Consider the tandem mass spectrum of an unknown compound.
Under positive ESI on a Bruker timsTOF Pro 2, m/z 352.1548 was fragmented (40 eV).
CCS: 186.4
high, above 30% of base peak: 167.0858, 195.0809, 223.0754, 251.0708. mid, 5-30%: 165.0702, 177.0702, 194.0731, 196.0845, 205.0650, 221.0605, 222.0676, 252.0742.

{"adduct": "[M+H]+", "formula": "C21H21NO4", "groups": "amide, methoxy, benzene ring, furan", "smiles": "COc1ccccc1-c1cccc2cc(C(=O)NC3CCOCC3)oc12"}
